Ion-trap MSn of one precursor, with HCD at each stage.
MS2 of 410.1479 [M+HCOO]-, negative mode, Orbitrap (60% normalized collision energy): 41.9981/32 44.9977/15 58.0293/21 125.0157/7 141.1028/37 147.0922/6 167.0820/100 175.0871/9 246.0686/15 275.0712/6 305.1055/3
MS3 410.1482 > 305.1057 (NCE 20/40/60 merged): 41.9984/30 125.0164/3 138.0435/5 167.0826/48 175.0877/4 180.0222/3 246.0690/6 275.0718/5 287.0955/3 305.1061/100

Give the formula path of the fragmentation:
C19H25ClN3O5- -(C3H7NO3)-> C16H18ClN2O2-
Question: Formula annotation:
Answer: C18H24ClN3O3
Question: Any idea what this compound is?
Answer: 1-[3-(4-chlorophenyl)-3-acetamidopropanamido]-N-methylcyclopentane-1-carboxamide
Question: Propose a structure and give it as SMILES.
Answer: c1cc(C(CC(=O)NC2(C(=O)NC)CCCC2)NC(C)=O)ccc1Cl
